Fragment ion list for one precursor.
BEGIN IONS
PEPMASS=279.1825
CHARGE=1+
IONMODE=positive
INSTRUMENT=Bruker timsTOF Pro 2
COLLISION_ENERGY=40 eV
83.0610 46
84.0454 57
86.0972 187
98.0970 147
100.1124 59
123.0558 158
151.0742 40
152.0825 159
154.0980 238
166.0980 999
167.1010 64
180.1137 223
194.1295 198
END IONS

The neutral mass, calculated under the [M+H]+ assumption, is 279.1825 - 1.0073 = 278.1752 Da.
With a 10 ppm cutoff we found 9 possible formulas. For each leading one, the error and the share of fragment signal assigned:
C11H23FN4O3 -0.7 ppm, 42%
C12H27N2O3P -2.5 ppm, 90%
C13H27ClN2O2 -3.2 ppm, 77%
C14H22N4O2 +3.4 ppm, 98%
C9H23ClN8 +6.5 ppm, 86%
Top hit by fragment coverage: C14H22N4O2 [+3.4 ppm, RDBE 6]
Consistent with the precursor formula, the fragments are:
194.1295 C10H16N3O+, loss of C4H7NO
180.1137 C9H14N3O+, loss of C5H9NO
166.0980 C8H12N3O+, loss of C6H11NO
154.0980 C7H12N3O+, loss of C7H11NO
86.0972 C5H12N+, loss of C9H11N3O2
Annotation: CCCN1CCCN(c2nc(C)cc(OC)n2)CC1=O, C14H22N4O2
